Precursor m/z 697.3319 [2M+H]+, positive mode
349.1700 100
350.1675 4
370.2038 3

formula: C17H24N4O2S
groups: sulfonamide, benzene ring, piperidine
smiles: CC(C)c1ccccc1S(=O)(=O)N1CCC(c2nncn2C)CC1
name: 4-(4-methyl-4H-1,2,4-triazol-3-yl)-1-[2-(propan-2-yl)benzenesulfonyl]piperidine
instrument: Bruker timsTOF Pro 2
collision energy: 40 eV
ccs: 250.4
